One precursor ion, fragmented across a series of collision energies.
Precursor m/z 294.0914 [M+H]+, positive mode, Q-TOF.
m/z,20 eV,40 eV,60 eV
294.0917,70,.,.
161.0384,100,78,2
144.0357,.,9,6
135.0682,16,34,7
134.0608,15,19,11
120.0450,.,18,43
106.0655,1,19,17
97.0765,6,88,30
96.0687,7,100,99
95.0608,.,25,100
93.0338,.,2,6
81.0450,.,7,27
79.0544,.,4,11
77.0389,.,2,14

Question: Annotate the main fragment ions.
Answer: 135.0682 C8H9NO+, 134.0608 C8H8NO+, 120.0450 C7H6NO+, 106.0655 C7H8N+, 97.0765 C5H9N2+, 96.0687 C5H8N2+, 95.0608 C5H7N2+, 81.0450 C4H5N2+
Question: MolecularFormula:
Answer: C13H15N3O3S
Question: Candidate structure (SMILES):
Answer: Cc1nn(C)cc1S(=O)(=O)N1CCOc2ccccc21
